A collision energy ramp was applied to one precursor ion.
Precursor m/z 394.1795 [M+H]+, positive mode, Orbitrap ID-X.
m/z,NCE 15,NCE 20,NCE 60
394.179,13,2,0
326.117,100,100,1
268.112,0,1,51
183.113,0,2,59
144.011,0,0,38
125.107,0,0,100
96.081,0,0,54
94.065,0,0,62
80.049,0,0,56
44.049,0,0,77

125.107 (C7H13N2+) becomes the base peak at high energy, while 326.117 (C14H20N3O4S+) holds that role at low energy.
Fragments	326.117 C14H20N3O4S+; 268.112 C12H18N3O2S+; 183.113 C9H15N2O2+; 144.011 C5H6NO2S+; 125.107 C7H13N2+; 96.081 C6H10N+; 94.065 C6H8N+; 80.049 C5H6N+
Formula	C19H27N3O4S
Smiles	CC12CN(C(=O)COC3CCCC3)CC1CN(S(=O)(=O)c1cccnc1)C2
